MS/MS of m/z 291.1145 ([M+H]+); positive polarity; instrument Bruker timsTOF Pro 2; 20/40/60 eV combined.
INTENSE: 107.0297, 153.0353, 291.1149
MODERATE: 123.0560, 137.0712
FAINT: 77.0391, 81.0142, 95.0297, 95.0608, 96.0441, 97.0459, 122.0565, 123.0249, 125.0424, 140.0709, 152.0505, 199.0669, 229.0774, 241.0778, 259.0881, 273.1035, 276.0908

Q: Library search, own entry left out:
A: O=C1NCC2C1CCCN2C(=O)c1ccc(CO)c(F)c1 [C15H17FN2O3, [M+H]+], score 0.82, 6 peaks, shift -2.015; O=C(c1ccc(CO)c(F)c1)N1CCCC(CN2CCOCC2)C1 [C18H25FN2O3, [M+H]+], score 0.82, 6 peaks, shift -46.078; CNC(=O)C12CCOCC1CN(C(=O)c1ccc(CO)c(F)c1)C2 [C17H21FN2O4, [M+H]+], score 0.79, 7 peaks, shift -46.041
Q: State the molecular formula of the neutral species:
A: C15H15FN2O3
Q: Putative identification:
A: 3-fluoro-4-(hydroxymethyl)-N-(6-methoxy-2-methylpyridin-3-yl)benzamide
Q: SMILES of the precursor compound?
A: COc1ccc(NC(=O)c2ccc(CO)c(F)c2)c(C)n1
